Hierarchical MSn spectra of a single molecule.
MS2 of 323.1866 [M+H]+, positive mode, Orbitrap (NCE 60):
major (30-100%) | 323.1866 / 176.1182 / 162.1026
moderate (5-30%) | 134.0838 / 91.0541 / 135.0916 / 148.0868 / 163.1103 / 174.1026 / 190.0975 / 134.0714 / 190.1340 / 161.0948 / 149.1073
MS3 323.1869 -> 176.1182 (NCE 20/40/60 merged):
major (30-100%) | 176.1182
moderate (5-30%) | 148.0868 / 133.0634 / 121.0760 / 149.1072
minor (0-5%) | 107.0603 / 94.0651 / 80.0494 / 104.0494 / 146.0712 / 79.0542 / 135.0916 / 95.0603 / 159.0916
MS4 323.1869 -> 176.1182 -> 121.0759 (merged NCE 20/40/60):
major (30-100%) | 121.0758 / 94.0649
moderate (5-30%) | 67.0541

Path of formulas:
C19H23N4O+ -(C9H9NO)-> C10H14N3+ -(C3H5N)-> C7H9N2+
{"formula": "C19H22N4O", "smiles": "c1ccccc1CN1CCN(c2ncnc3c2CCCC3)CC1=O", "name": "1-Benzyl-4-(5,6,7,8-tetrahydroquinazolin-4-yl)piperazin-2-one"}
